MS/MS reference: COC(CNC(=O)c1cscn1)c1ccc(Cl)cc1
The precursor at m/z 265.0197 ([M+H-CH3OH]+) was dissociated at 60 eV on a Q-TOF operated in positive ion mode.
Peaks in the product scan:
75.0230|23 <C6H3+>; 83.9901|909 <C3H2NS+>; 101.0382|35 <C8H5+>; 102.0466|56 <C8H6+>; 111.9853|1000 <C4H2NOS+>
